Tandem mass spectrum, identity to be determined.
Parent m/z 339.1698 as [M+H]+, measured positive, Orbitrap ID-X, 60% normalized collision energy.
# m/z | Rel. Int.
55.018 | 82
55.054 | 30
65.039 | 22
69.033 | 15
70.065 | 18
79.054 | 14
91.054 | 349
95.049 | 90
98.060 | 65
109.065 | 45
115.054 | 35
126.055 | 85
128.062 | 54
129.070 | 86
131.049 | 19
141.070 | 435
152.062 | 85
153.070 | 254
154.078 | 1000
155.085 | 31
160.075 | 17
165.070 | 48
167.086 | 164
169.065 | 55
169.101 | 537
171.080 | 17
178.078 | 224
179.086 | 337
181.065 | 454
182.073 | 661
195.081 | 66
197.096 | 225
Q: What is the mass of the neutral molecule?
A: 338.1630
Q: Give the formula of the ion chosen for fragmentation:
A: C20H23N2O3+
Q: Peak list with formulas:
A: 182.073 C13H10O+, 181.065 C13H9O+, 169.101 C13H13+, 154.078 C12H10+, 141.070 C11H9+
Q: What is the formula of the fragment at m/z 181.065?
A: C13H9O+
Q: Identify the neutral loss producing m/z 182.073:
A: C7H13N2O2
Q: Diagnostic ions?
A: 91.054 = benzyl/tropylium
Q: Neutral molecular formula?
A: C20H22N2O3
Q: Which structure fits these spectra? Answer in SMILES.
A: Cc1ccc(Oc2ccccc2CNC(=O)C2CCNC(=O)C2)cc1
